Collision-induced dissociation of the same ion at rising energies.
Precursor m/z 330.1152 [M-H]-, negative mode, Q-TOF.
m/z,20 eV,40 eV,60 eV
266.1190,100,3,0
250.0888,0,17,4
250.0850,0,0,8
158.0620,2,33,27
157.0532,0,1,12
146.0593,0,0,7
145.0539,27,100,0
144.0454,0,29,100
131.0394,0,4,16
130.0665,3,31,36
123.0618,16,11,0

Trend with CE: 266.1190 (C17H16NO2-) dominant early, 144.0454 (C9H6NO-) dominant late.
{"fragments": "266.1190 C17H16NO2-, 157.0532 C10H7NO-, 144.0454 C9H6NO-, 130.0665 C9H8N-, 123.0618 C8H8F-", "formula": "C18H18FNO4", "smiles": "COc1cc(CNC(=O)C(C)c2ccccc2F)ccc1C(=O)O"}
